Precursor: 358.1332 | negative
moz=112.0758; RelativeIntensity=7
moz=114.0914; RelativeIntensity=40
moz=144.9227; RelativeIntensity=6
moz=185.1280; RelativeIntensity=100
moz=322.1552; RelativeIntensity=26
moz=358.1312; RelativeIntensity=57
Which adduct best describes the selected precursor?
[M+Cl]-
Formula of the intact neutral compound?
C16H22FN3O3
Detected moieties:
urea; carbamate; benzene ring; aryl fluoride
What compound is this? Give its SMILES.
CCNC(=O)NC1CCCC(OC(=O)Nc2ccc(F)cc2)C1
Instrument:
Orbitrap ID-X
Which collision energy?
stepped or merged NCE 15/20/60
